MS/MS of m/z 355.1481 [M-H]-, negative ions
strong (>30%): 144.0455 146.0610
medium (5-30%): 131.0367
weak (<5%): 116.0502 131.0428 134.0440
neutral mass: 356.1558
candidate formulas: C20H24N2O2S (-1.3 ppm), C15H24F4N2OS (+2.3 ppm), C13H27ClFN4O2P (+2.7 ppm), C16H24N2O7 (-8.4 ppm), C15H30FO4PS (-9.2 ppm); 72 CHNOPSFCl formulas within 10 ppm
formula: C20H24N2O2S
precursor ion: C20H23N2O2S-
rdbe: 10
name: N-(2-oxo-1,2,5,6,7,8-hexahydroquinolin-5-yl)-1-(thiophen-2-yl)cyclohexane-1-carboxamide
smiles: O=C(NC1CCCc2[nH]c(=O)ccc21)C1(c2cccs2)CCCCC1
instrument: Bruker timsTOF Pro 2
collision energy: 60 eV
ccs: 193.4
